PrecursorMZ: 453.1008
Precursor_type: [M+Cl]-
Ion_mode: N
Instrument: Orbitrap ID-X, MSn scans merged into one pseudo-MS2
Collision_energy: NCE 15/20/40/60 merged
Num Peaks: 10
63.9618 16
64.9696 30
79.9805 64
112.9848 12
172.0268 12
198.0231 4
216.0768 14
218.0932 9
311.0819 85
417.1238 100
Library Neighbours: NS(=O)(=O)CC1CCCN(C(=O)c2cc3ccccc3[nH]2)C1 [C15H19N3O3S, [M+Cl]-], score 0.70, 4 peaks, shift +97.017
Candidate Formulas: C19H22N4O5S (+0.7 ppm), C18H20FN6O3P (-1.1 ppm), C10H21F3N10OS2 (+4.9 ppm); 102 CHNOPSFCl formulas within 5 ppm
Formula: C19H22N4O5S
Precursor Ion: C19H22ClN4O5S-
Smiles: COc1ccccc1CNS(=O)(=O)c1cc(-c2[nH]ncc2C(=O)N(C)C)oc1C
Name: 5-(4-{[(2-METHOXYPHENYL)METHYL]SULFAMOYL}-5-METHYLFURAN-2-YL)-N,N-DIMETHYL-1H-PYRAZOLE-4-CARBOXAMIDE
